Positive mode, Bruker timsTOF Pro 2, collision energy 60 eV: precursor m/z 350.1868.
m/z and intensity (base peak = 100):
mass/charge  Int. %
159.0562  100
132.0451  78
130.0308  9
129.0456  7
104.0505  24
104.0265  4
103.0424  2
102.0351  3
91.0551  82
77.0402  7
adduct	[M+H]+
formula	C21H23N3O2
diagnostic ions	91.0551 = benzyl/tropylium; 77.0402 = phenyl
smiles	CCC(C)N(Cc1ccccc1)C(=O)Cn1ncc2ccccc2c1=O
